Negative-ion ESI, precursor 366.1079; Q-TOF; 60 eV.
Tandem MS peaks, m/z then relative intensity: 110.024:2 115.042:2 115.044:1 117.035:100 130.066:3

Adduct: [M-H]-
Formula: C17H16F3N3O3
Smiles: Cc1nc(-c2ccccc2)oc1C(=O)NC1CCN(CC(F)(F)F)C1=O
